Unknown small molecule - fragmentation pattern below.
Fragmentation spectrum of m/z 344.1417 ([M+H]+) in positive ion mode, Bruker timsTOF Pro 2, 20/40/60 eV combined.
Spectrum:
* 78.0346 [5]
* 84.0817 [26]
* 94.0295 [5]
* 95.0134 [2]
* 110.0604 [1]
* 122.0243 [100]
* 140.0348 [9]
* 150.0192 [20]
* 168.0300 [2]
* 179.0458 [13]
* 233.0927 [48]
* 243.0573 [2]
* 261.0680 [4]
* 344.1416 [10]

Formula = C18H18FN3O3
Name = 6-{4-[(4-fluorophenyl)amino]piperidine-1-carbonyl}pyridine-3-carboxylic acid
Smiles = C1(Nc2ccc(F)cc2)CCN(C(=O)c2ccc(C(=O)O)cn2)CC1
